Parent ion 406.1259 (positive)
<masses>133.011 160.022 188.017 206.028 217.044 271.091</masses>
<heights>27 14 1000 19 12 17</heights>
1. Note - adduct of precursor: [M+H]+
2. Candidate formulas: C19H23N3O3S2 (+1.3 ppm), C15H20F5NO6 (-6.1 ppm), C17H14F3N7O2 (+6.2 ppm), C19H20FN3O4S (+6.8 ppm); 158 CHNOPSFCl formulas within 10 ppm
3. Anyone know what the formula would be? C19H23N3O3S2
4. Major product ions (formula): 188.017 C10H6NOS+
5. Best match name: 1-(5-phenyl-1,3-thiazole-4-carbonyl)-4-(pyrrolidine-1-sulfonyl)piperidine
6. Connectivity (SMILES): O=C(c1ncsc1-c1ccccc1)N1CCC(S(=O)(=O)N2CCCC2)CC1
7. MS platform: Bruker timsTOF Pro 2
8. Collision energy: 40 eV
9. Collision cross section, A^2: 191.6
